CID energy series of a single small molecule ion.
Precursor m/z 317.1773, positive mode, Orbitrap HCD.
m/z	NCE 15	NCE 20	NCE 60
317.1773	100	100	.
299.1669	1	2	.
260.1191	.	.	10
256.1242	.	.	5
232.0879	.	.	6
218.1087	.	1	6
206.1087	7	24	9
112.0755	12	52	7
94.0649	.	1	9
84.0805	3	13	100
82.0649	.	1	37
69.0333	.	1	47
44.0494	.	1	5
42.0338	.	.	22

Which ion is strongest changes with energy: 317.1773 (C17H22FN4O+) at the low end, 84.0805 (C5H10N+) at the high end.
1. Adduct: [M+H]+
2. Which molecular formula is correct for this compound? C17H21FN4O
3. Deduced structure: Cc1cc(C)n(-c2ccc(NC(=O)C3CCN(C)C3)cc2F)n1
